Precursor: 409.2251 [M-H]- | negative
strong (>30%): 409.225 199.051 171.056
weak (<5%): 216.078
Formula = C23H30N4O3
Smiles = O=C(CCc1nc2ccccc2c(=O)[nH]1)N1CCC(C(=O)N2CCCCCC2)CC1
Instrument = Bruker timsTOF Pro 2
Collision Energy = 20/40/60 eV combined
Ccs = 198.3
